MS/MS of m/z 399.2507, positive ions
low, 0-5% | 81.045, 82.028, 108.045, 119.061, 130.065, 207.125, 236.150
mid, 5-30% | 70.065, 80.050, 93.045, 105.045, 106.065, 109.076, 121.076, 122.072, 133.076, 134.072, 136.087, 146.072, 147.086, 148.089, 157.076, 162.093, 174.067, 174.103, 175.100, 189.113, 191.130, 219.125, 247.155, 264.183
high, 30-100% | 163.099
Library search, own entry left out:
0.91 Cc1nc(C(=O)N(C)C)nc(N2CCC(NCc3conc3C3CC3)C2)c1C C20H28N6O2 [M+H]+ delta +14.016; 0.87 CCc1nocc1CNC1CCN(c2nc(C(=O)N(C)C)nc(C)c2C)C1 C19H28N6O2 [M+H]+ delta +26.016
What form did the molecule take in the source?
[M+H]+
Candidate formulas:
C21H30N6O2 (+1.0 ppm), C18H36F2N2O3S (+4.9 ppm), C18H40ClN2O3P (-7.7 ppm); 53 CHNOPSFCl formulas within 10 ppm
MolecularFormula:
C21H30N6O2
Top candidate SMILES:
Cc1nc(C(=O)N(C)C)nc(N2CCC(NCc3conc3C3CCC3)C2)c1C
MS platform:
Bruker timsTOF Pro 2
Which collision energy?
60 eV
Collision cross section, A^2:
188.5
